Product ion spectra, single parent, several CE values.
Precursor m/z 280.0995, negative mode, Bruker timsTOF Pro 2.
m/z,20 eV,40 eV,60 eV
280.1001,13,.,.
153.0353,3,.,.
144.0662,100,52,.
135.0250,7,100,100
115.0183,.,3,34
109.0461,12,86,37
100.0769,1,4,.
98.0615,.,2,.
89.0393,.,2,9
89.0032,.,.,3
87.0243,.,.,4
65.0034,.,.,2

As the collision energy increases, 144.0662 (C6H10NO3-) gives way to 135.0250 (C8H4FO-) as the dominant ion.
Adduct	[M-H]-
Fragments	144.0662 C6H10NO3-; 135.0250 C8H4FO-; 115.0183 C8H3O-; 109.0461 C7H6F-
Formula	C14H16FNO4
Smiles	O=C(O)CC1CN(C(=O)Cc2cccc(F)c2)CCO1
